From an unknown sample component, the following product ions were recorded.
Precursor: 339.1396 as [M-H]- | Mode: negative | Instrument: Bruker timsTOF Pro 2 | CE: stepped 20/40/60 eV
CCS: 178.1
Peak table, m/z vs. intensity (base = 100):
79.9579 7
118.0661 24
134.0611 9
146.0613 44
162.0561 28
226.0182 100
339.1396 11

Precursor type [M-H]-; M(neutral) = 339.1396 + 1.0073 = 340.1469 Da.
A 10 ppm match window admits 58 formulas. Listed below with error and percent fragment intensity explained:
C14H18F2N6O2 +2.8 ppm, 97%
C16H24N2O4S +3.5 ppm, 100%
C9H19ClF2N10 +5.3 ppm, 97%
The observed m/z 79.9579 matches O3S-, which is contained in C16H24N2O4S and absent from C14H18F2N6O2.
Top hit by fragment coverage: C16H24N2O4S [+3.5 ppm, RDBE 6]
Explaining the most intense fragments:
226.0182 C9H8NO4S-, loss of C7H15N
162.0561 C9H8NO2-, loss of C7H15NO2S
146.0613 C9H8NO-, loss of C7H15NO3S
134.0611 C8H8NO-, loss of C8H15NO3S
118.0661 C8H8N-, loss of C8H15NO4S
Each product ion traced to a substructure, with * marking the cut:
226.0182 *S(=O)(=O)Nc1cccc(CCC(=O)O)c1
162.0561 *Nc1cccc(CCC(=O)O)c1
146.0613 *Nc1cccc(CCC(*)=O)c1
118.0661 *CCc1cccc(N*)c1
Answer: C16H24N2O4S, CN(C1CCCCC1)S(=O)(=O)Nc1cccc(CCC(=O)O)c1
